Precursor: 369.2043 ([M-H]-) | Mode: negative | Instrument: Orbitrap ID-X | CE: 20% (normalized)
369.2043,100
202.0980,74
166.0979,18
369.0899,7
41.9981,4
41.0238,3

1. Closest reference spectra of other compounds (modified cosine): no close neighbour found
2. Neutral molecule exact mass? 370.2117
3. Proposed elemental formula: C19H26N6O2
4. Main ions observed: 202.0980 C11H12N3O-, 166.0979 C8H12N3O-, 41.9981 CNO-
5. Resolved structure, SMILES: Cc1nn(C)c(C)c1CC(=O)NC1CC(=O)N(C2CC2)C1c1ccnn1C
